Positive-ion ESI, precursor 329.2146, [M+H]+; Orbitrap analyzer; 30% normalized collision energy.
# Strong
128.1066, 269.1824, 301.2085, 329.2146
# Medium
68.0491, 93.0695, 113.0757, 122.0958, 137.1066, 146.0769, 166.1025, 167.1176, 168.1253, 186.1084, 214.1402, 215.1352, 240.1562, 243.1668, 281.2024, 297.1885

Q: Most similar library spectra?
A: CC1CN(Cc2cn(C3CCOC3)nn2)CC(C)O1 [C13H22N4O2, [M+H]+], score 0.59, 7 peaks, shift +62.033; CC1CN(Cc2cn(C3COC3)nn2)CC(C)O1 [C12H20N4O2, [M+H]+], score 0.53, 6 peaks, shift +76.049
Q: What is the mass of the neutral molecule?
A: 328.2075
Q: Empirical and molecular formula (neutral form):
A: C16H26F2N4O
Q: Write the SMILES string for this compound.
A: COC1CCN(Cc2cn(CCC3CCCC3(F)F)nn2)CC1
